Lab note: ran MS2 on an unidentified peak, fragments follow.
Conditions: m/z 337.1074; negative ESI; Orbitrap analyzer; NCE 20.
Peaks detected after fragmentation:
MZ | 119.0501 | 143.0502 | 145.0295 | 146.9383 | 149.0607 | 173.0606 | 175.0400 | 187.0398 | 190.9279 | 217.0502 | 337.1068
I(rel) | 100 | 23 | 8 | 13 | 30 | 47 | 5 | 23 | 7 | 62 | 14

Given [M-H]-, one obtains M = 337.1074 + 1.0073 = 338.1147 Da.
With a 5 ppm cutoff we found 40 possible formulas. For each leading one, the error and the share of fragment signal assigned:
C14H19N4O4P +0.8 ppm, 94%
C18H20F2O2S -1.6 ppm, 94%
C20H18O5 -2.2 ppm, 94%
C13H15FN6O4 +2.4 ppm, 94%
Result: C20H18O5 (-2.2 ppm, RDBE 12). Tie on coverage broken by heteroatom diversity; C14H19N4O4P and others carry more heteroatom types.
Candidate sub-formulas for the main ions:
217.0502 C12H9O4-, loss of C8H8O
187.0398 C11H7O3-, loss of C9H10O2
175.0400 C10H7O3-, loss of C10H10O2
173.0606 C11H9O2-, loss of C9H8O3
149.0607 C9H9O2-, loss of C11H8O3
145.0295 C9H5O2-, loss of C11H12O3
143.0502 C10H7O-, loss of C10H10O4
119.0501 C8H7O-, loss of C12H10O4
Predicted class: Linear diarylheptanoids
Literature-reported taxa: Curcuma longa, Etlingera elatior, Curcuma xanthorrhiza and others
The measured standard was Demethoxycurcumin (C20H18O5), SMILES C(=O)(C=Cc1ccc(O)cc1)CC(=O)C=Cc1ccc(O)c(OC)c1.
